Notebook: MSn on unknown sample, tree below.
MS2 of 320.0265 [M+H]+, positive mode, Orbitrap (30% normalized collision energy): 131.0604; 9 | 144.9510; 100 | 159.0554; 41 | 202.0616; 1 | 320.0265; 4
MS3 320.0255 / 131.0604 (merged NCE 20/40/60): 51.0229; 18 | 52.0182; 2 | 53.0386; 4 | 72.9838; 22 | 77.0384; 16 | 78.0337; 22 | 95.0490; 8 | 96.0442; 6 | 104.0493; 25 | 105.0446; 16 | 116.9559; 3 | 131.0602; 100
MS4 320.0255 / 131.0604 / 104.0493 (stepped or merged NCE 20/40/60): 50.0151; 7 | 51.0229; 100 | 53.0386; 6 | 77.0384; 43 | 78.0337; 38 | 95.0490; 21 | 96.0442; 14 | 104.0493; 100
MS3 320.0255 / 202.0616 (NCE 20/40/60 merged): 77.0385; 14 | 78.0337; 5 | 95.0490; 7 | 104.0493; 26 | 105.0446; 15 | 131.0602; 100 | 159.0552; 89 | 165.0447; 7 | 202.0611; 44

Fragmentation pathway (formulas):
C14H11ClN3O2S+, minus C6H4ClNO2S gives C8H7N2+, minus CHN gives C7H6N+
C14H11ClN3O2S+, minus C4H3ClS gives C10H8N3O2+
1. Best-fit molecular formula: C14H10ClN3O2S
2. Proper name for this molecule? 5-chloro-N-{[3-(furan-3-yl)pyrazin-2-yl]methyl}thiophene-2-carboxamide
3. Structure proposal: O=C(NCc1nccnc1-c1ccoc1)c1ccc(Cl)s1
